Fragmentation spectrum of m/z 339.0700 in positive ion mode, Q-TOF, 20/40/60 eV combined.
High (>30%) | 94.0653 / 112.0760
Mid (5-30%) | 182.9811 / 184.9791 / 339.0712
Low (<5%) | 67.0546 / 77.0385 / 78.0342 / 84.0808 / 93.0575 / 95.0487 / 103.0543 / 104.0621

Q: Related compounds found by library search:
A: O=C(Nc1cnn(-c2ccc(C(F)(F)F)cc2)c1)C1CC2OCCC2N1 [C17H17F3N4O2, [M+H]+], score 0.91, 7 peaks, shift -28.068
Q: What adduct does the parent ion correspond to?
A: [M+H]+
Q: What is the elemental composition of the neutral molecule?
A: C15H19BrN2O2
Q: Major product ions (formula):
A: 182.9811 C8H8Br+; 112.0760 C6H10NO+; 104.0621 C8H8+; 94.0653 C6H8N+; 77.0385 C6H5+
Q: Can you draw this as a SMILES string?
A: Cc1c(Br)cccc1CNC(=O)C1CC2OCCC2N1
